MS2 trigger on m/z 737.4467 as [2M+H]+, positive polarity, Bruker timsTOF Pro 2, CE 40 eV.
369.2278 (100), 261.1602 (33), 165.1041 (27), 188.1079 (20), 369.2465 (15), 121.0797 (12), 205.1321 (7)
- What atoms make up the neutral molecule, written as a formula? C21H28N4O2
- Top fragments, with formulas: 369.2278 C21H29N4O2+; 261.1602 C15H21N2O2+; 205.1321 C12H17N2O+; 188.1079 C12H14NO+; 165.1041 C9H13N2O+
- Title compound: N-[2-(1-methyl-1H-pyrazol-5-yl)oxan-4-yl]-1,2,3,4,5,6-hexahydro-3-benzazocine-3-carboxamide
- Canonical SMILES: Cn1nccc1C1CC(NC(=O)N2CCCc3ccccc3CC2)CCO1
